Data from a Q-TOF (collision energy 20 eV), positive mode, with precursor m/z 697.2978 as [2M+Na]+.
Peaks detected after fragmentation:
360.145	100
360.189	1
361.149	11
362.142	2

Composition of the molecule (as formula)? C17H24ClN3O2. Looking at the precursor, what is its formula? C34H48Cl2N6NaO4+.
